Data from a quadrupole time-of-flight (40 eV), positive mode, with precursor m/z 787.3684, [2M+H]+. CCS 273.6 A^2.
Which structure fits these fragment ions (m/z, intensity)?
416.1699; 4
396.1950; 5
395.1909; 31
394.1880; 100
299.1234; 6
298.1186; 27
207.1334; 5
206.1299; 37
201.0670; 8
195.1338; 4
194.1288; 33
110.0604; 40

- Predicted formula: C21H23N5O3
- SMILES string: Cc1c(C2C(CNC(=O)c3cccc4ccc(O)nc34)CC(=O)N2C)cnn1C
